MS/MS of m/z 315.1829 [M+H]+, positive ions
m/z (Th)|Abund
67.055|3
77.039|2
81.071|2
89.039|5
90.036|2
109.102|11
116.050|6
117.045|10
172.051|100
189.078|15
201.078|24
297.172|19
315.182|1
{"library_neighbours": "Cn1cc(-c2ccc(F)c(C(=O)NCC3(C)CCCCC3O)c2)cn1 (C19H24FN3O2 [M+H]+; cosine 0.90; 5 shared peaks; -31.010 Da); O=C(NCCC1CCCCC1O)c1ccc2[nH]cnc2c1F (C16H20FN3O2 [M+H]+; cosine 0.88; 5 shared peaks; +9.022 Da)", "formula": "C17H22N4O2", "smiles": "CC1(CNC(=O)c2cnn(-c3ccccc3)n2)CCCCC1O", "instrument": "Bruker timsTOF Pro 2", "collision_energy": "20/40/60 eV combined", "ccs": "179.9"}
